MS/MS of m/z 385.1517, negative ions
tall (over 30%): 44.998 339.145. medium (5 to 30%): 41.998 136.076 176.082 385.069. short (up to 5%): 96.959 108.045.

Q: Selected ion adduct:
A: [M+HCOO]-
Q: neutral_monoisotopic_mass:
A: 340.1535
Q: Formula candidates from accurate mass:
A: C18H20N4O3 (-0.1 ppm), C17H28Cl2F2 (-0.3 ppm), C13H21ClN8O (+2.4 ppm), C15H21FN4O4 (-3.5 ppm), C15H26F2O4S (+4.4 ppm); 26 CHNOPSFCl formulas within 5 ppm
Q: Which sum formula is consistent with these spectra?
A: C18H20N4O3
Q: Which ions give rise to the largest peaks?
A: 339.145 C18H19N4O3-, 41.998 CNO-
Q: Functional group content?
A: urea, benzene ring, furan, pyrazole
Q: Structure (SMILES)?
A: CCOc1ccccc1NC(=O)NCc1ccc(-c2ccnn2C)o1
Q: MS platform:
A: Orbitrap ID-X
Q: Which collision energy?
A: NCE 15
